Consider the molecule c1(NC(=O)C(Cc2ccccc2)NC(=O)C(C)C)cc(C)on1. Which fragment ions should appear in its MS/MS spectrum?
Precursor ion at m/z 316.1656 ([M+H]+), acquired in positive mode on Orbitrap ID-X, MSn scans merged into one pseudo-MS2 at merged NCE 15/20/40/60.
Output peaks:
41.0385 ... 4%
43.0542 ... 7%
44.0494 ... 3%
51.0229 ... 7%
71.0491 ... 2%
77.0385 ... 21%
91.0541 ... 9%
93.0698 ... 3%
95.0490 ... 10%
99.0551 ... 13%
103.0541 ... 35%
105.0446 ... 4%
120.0806 ... 100%
190.1225 ... 59%
218.1174 ... 36%
246.1236 ... 3%
